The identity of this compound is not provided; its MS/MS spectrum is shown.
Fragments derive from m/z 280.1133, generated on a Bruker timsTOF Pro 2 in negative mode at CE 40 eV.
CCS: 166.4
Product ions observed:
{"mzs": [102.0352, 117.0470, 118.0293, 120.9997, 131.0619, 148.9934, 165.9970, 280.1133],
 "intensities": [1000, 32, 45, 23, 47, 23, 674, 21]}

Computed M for [M-H]-: 280.1133 + 1.0073 = 281.1206
The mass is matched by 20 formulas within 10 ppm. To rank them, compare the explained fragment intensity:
C13H19N3O2S +2.8 ppm, 100%
C11H13F2N7 +1.9 ppm, 61%
C15H20ClNO2 +8.3 ppm, 58%
C14H20NO3P +8.9 ppm, 58%
C18H16FNO -3.6 ppm, 57%
Unlike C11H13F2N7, C13H19N3O2S can explain m/z 165.9970, namely as C7H4NO2S-.
C13H19N3O2S (+2.8 ppm, RDBE 6) gives the best fit to the product ions.
Major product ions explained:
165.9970 C7H4NO2S-, loss of C6H14N2
102.0352 C7H4N-, loss of C6H14N2O2S
Fragmentation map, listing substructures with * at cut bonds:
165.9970 *S(=O)(=O)c1cccc(C#N)c1
102.0352 *c1cccc(C#N)c1
Identity: N-(2-amino-2-ethylbutyl)-3-cyanobenzene-1-sulfonamide, C13H19N3O2S, structure CCC(N)(CC)CNS(=O)(=O)c1cccc(C#N)c1.
